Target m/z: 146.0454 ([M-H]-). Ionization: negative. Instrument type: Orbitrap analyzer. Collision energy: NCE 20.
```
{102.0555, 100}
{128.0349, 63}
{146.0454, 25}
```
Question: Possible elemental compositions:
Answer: C5H9NO4 (-3.3 ppm)
Question: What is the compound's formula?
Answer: C5H9NO4
Question: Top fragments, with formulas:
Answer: 128.0349 C5H6NO3-; 102.0555 C4H8NO2-
Question: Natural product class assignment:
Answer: Amino acids and Peptides / Small peptides / Aminoacids
Question: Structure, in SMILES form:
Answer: C(N)(CCC(=O)O)C(=O)O
Question: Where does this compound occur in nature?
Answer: Caenorhabditis elegans, Pisum sativum, Escherichia coli, among others
